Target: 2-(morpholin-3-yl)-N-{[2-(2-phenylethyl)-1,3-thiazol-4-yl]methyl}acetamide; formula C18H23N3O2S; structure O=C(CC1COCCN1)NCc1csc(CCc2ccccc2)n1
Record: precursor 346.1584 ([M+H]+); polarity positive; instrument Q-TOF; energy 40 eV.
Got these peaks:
- +++, above 30% of base peak: 202.069
- ++, 5-30%: 86.060 [C4H8NO+] / 168.081 / 204.066 / 245.974
- +, below 5%: 70.995 / 161.042 / 169.088 / 219.095 [C12H15N2S+] / 261.105 [C14H17N2OS+]
